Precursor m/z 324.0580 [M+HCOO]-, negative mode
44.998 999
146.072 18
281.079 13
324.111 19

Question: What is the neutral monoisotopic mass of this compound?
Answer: 279.0599
Question: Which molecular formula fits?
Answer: C10H17NO4S2
Question: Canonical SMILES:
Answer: Cc1cc(S(=O)(=O)N(CCO)CCO)sc1C
Question: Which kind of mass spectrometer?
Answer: Orbitrap ID-X
Question: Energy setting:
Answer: NCE 15/20/60 merged
